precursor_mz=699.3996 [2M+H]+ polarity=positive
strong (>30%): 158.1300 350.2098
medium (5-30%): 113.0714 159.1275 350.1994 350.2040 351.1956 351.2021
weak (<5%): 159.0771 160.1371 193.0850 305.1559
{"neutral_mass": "349.1977", "formula": "C16H26F3N3O2", "fragments": "158.1300 C7H16N3O+, 113.0714 C5H9N2O+", "smiles": "CN(C)C(=O)N1CCN(C(=O)CC2CCC(C(F)(F)F)CC2)CC1", "instrument": "Bruker timsTOF Pro 2", "collision_energy": "40 eV", "ccs": "261.8"}
